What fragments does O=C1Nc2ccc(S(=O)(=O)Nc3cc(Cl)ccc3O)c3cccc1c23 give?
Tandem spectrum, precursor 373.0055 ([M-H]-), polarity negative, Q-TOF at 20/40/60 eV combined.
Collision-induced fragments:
[168.0459|100 C11H6NO-; 232.0076|94 C11H6NO3S-; 373.0058|17 C17H10ClN2O4S-; 184.0405|5]
